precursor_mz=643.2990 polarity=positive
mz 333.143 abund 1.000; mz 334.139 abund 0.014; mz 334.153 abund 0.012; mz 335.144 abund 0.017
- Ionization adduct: [2M+Na]+
- what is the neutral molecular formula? C16H18N6O
- Instrument: Bruker timsTOF Pro 2
- Energy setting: 20/40/60 eV combined
- Collision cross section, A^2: 282.3
